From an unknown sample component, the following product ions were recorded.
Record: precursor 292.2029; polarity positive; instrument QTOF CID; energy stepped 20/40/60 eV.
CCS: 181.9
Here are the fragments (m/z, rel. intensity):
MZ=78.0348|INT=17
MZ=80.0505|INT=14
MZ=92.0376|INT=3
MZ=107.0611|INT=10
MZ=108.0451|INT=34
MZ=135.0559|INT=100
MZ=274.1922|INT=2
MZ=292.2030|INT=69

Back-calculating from [M+H]+, 292.2029 - 1.0073 yields a neutral mass of 291.1956 Da.
Formula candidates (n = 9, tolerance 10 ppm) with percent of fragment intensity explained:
C16H25N3O2 +3.3 ppm, 100%
C11H26ClN7 +6.2 ppm, 74%
C9H22FN9O +8.5 ppm, 20%
m/z 274.1922 cannot arise from C11H26ClN7, but from C16H25N3O2 it is readily C16H24N3O+.
The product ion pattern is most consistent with C16H25N3O2 (mass error +3.3 ppm, RDBE 6).
Breaking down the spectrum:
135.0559 C7H7N2O+, loss of C9H19NO
108.0451 C6H6NO+, loss of C10H20N2O
107.0611 C6H7N2+, loss of C10H19NO2
80.0505 C5H6N+, loss of C11H20N2O2
78.0348 C5H4N+, loss of C11H22N2O2
Suggested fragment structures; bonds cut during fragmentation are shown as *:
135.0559 *C(=O)c1cccnc1NC
108.0451 *C(=O)c1cccnc1*
107.0611 *c1cccnc1NC
80.0505 *c1cccnc1*
Hence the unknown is CNc1ncccc1C(=O)NCCC1CC(C)OC(C)C1, corresponding to C16H25N3O2.
